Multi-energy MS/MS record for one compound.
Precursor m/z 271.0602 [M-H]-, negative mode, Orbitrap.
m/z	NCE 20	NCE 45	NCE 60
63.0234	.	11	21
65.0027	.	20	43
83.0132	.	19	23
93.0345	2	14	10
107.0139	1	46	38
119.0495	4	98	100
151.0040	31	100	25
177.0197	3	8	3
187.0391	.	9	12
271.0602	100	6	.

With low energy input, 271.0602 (C15H11O5-) is the prominent product ion; with high energy input, 119.0495 (C8H7O-) is.
Q: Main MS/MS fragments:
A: 151.0040 C7H3O4-, 119.0495 C8H7O-, 107.0139 C6H3O2-, 93.0345 C6H5O-, 63.0234 C5H3-
Q: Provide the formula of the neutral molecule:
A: C15H12O5
Q: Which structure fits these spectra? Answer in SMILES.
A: Oc1ccc(C=CC(=O)c2c(O)cc(O)cc2O)cc1
Q: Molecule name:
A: naringenin chalcone
Q: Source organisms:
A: Streptomyces venezuelae, Salvia xalapensis, Salvia leucantha, Populus tristis and others
